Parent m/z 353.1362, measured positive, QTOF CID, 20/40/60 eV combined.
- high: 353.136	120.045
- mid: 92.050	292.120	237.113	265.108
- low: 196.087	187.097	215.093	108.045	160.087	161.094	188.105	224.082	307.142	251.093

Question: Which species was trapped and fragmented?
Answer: [M+H]+
Question: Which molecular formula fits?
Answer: C17H16N6O3
Question: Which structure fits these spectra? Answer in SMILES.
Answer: Cc1cc(C)n(-c2ccc(NC(=O)c3cc([N+](=O)[O-])cnc3C)cn2)n1
Question: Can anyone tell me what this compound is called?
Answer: N-[6-(3,5-dimethyl-1H-pyrazol-1-yl)pyridin-3-yl]-2-methyl-5-nitropyridine-3-carboxamide
